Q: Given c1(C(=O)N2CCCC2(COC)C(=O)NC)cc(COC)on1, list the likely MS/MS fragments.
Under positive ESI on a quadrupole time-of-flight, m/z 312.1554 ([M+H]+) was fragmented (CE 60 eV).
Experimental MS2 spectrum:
over 30% | 98.0601,140.0346
5 to 30% | 68.0494,70.0651,72.0447,80.0494,82.0652,96.0440,107.0606,108.0684,113.0839,114.0910,121.0769,133.0765,135.0920,149.0716
CCS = 171.6
